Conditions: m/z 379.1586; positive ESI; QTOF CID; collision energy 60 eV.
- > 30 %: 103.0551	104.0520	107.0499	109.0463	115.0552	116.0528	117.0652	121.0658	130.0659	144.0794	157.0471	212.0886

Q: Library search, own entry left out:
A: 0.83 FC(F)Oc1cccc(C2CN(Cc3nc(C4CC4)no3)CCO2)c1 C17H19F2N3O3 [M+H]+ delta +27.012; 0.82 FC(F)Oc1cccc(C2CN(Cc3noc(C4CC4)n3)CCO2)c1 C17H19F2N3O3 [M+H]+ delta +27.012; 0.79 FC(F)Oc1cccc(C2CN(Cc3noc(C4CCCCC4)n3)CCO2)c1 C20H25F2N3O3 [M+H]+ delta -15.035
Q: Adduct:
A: [M+H]+
Q: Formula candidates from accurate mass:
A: C10H27FN6O4S2 (-1.6 ppm), C18H20F2N4O3 (+2.6 ppm), C22H23N2O2P (+4.3 ppm); 109 CHNOPSFCl formulas within 10 ppm
Q: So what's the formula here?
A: C18H20F2N4O3
Q: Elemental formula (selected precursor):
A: C18H21F2N4O3+
Q: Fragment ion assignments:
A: 212.0886 C11H12F2NO+, 157.0471 C8H7F2O+, 144.0794 C10H10N+
Q: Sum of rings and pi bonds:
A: 10
Q: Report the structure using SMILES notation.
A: C1(c2cccc(OC(F)F)c2)CN(C(=O)Cn2cc(C3CC3)nn2)CCO1
